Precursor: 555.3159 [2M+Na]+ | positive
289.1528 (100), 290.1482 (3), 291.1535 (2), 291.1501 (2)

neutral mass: 266.1630
formula: C14H22N2O3
fragments: 289.1528 C14H22N2NaO3+
instrument: Bruker timsTOF Pro 2
collision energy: stepped 20/40/60 eV
ccs: 230.7
